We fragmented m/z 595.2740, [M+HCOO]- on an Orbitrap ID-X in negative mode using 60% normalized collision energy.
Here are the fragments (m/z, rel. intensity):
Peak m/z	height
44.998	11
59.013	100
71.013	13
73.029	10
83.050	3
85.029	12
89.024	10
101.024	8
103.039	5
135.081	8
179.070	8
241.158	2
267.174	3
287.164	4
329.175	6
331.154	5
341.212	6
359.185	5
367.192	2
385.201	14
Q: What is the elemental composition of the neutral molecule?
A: C29H42O10
Q: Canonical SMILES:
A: CC1OC(OC2CCC3(C=O)C4CCC5(C)C(C6=CC(=O)OC6)CCC5(O)C4CCC3(O)C2)C(O)C(O)C1O
Q: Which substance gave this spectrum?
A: Convallatoxin
Q: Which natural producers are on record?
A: Convallaria majalis, Antiaris toxicaria, Streblus asper and others
